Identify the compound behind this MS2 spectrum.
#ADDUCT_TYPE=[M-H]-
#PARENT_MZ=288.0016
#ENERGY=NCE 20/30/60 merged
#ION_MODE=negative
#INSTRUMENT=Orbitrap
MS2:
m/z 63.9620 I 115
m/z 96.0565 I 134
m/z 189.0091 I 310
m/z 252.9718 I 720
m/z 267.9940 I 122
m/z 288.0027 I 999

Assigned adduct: [M-H]-. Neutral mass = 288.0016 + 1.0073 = 289.0089 Da.
Note: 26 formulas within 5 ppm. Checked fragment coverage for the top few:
C10H9ClFN3O2S +0.3 ppm, 100%
C7H12FNO6S2 -0.5 ppm, 82%
C9H9FN3O3PS +0.9 ppm, 100%
C5H10Cl2FN7S +3.2 ppm, 92%
While C10H9ClFN3O2S and C9H9FN3O3PS explain an equal share of the peaks, the assignment goes to C10H9ClFN3O2S (+0.3 ppm, RDBE 7).
Fragments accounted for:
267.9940 C10H7ClN3O2S-, loss of hydrogen fluoride (FH)
252.9718 C9H4ClN3O2S-, loss of CH4F
96.0565 C4H6N3-, loss of C6H2ClFO2S
63.9620 O2S-, loss of C10H8ClFN3
Verdict: Cn1ccc(NS(=O)(=O)c2cccc(Cl)c2F)n1 (formula C10H9ClFN3O2S).
